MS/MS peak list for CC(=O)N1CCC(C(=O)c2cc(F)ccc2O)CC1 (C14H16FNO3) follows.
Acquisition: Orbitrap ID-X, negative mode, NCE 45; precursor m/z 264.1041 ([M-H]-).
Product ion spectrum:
41.9980  10 / 58.0292  54 / 110.0167  7 / 110.0605  4 / 111.0244  100 / 138.0115  4 / 139.0193  20 / 152.0708  8 / 167.0504  4 / 170.0813  9 / 177.0712  4 / 187.0556  4 / 193.0659  12 / 204.0818  30 / 205.0659  29 / 220.0769  6 / 222.0925  60 / 235.0641  4 / 262.0872  5 / 264.1030  61
